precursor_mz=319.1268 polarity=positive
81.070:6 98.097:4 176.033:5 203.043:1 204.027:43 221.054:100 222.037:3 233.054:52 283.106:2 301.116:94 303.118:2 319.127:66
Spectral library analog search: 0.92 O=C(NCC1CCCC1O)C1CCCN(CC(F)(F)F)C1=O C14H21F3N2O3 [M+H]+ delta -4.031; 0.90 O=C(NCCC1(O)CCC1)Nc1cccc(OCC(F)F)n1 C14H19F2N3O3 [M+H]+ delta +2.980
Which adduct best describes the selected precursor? [M+H]+
Formula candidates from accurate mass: C14H17F3N2O3 (+1.2 ppm), C9H18N8O3S (-8.6 ppm), C13H23N2O3PS (+8.9 ppm); 55 CHNOPSFCl formulas within 10 ppm
Based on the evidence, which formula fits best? C14H17F3N2O3
Q: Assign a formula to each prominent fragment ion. 301.116 C14H16F3N2O2+; 233.054 C9H8F3N2O2+; 221.054 C8H8F3N2O2+; 204.027 C8H5F3NO2+; 176.033 C7H5F3NO+; 98.097 C6H12N+; 81.070 C6H9+
Can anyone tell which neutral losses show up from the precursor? H2O (water) to 301.116
Please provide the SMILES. c1ccc(OCC(F)(F)F)c(C(=O)NCC2CCCC2O)n1
Molecule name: N-{[(1R,2S)-2-hydroxycyclopentyl]methyl}-3-(2,2,2-trifluoroethoxy)pyridine-2-carboxamide
Which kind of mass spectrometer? Bruker timsTOF Pro 2
Which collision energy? 20 eV
CCS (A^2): 163.4
